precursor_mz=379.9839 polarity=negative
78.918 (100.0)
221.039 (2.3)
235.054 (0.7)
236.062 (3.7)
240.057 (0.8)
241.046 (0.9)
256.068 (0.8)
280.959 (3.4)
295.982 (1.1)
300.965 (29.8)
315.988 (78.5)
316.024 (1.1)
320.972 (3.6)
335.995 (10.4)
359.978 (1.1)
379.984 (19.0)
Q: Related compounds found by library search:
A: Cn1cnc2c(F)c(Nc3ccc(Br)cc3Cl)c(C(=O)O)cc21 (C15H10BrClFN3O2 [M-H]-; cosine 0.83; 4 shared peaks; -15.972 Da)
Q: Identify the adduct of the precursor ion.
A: [M-H]-
Q: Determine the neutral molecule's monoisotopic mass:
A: 380.9924
Q: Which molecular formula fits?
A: C15H10BrF2N3O2
Q: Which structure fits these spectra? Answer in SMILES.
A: c12ncn(C)c1cc(C(=O)O)c(Nc1ccc(Br)cc1F)c2F
Q: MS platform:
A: Orbitrap ID-X
Q: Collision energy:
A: merged NCE 20/30/60
